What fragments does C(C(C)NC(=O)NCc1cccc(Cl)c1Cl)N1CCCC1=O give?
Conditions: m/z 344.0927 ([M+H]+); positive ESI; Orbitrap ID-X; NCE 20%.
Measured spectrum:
mz & rel_int \\
126.0913 & 0.22 \\
143.1180 & 0.36 \\
158.9764 & 0.11 \\
169.0973 & 1.00 \\
176.0031 & 0.60 \\
